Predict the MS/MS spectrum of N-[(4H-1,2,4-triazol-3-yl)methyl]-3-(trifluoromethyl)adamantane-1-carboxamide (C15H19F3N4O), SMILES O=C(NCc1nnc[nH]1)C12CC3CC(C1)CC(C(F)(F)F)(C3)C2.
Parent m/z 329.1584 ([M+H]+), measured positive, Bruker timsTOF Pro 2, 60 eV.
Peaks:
STRONG [above 30% of base peak] at m/z 127.036 [C7H5F2+], 141.051 [C8H7F2+], 147.042 [C7H6F3+], 161.057 [C8H8F3+], 203.104 [C11H14F3+].
MEDIUM [5-30%] at m/z 91.055, 93.070, 107.086, 135.042, 149.058 [C7H8F3+], 155.067 [C9H9F2+], 175.073 [C9H10F3+].
CCS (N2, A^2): 177.9
